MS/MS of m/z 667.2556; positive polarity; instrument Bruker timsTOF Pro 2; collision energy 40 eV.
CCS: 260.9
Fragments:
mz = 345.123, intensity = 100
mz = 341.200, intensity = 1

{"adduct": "[2M+Na]+", "formula": "C16H19FN2O4", "fragments": "345.123 C16H19FN2NaO4+"}
